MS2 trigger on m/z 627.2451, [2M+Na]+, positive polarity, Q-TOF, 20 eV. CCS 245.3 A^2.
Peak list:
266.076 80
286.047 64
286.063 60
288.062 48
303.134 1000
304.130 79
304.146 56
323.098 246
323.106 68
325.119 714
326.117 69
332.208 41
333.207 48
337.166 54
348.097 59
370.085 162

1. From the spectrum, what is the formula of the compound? C16H18N2O4
2. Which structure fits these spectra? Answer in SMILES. CC(C)c1nc(C(=O)Nc2cc(C(=O)O)ccc2C)c(C)o1
